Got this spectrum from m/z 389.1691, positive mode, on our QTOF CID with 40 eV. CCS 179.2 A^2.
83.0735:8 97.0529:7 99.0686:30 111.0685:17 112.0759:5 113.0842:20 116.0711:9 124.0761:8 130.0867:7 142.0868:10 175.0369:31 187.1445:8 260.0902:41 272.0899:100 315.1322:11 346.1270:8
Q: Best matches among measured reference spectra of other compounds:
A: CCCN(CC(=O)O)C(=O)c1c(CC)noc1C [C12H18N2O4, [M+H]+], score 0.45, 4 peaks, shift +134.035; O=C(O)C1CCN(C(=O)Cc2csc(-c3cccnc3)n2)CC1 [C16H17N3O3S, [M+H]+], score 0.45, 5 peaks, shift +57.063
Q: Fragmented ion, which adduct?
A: [M+H]+
Q: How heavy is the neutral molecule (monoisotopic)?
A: 388.1610
Q: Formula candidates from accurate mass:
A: C14H33N2O4PS2 (-0.3 ppm), C18H23F3N2O4 (+2.1 ppm), C24H24N2OS (+2.3 ppm), C14H30Cl2N4O4 (-6.7 ppm), C17H26F5O2P (+7.1 ppm); 108 CHNOPSFCl formulas within 10 ppm
Q: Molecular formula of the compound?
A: C18H23F3N2O4
Q: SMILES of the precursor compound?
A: CCOC(=O)CN1CCCN(C(=O)COc2cccc(C(F)(F)F)c2)CC1
